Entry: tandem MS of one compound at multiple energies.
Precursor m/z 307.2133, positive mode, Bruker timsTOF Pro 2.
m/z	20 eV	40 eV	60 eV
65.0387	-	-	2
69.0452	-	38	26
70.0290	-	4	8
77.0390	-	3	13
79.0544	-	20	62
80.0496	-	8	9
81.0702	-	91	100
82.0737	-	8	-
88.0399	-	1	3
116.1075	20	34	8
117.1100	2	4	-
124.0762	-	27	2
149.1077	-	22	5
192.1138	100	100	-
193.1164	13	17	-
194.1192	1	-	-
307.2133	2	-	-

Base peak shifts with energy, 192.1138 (C10H14N3O+) first, then 81.0702 (C6H9+) at the top of the ramp.
ADDUCT	[M+H]+
FRAGMENTS	192.1138 C10H14N3O+, 149.1077 C9H13N2+, 124.0762 C7H10NO+, 116.1075 C6H14NO+, 81.0702 C6H9+, 79.0544 C6H7+, 77.0390 C6H5+, 69.0452 C3H5N2+
FORMULA	C16H26N4O2
NAME	3-ethyl-N-[2-(1H-pyrazol-1-yl)cyclohexyl]morpholine-4-carboxamide
SMILES	N1(C(=O)NC2CCCCC2n2cccn2)CCOCC1CC
